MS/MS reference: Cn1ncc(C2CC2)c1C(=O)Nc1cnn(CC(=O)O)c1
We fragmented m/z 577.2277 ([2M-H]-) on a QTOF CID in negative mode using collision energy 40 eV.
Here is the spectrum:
STRONG (over 30%):
288.1104 [C13H14N5O3-]	244.1208 [C12H14N5O-]
MEDIUM (5 to 30%):
216.1136	122.0348 [C5H4N3O-]
WEAK (up to 5%):
164.0812 [C8H10N3O-]	94.0668
Collision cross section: 225.0
